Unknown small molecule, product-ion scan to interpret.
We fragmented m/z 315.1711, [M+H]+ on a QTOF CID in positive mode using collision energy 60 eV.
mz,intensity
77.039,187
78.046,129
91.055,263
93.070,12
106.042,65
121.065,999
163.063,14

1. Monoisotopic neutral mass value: 314.1630
2. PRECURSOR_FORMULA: C18H23N2O3+
3. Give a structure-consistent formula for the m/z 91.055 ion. C7H7+
4. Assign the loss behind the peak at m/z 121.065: C10H14N2O2
5. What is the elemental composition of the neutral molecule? C18H22N2O3
6. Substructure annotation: methoxy, urea, benzene ring
7. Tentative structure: C(=O)(NCc1ccc(OC)cc1)N(C)Cc1cccc(OC)c1
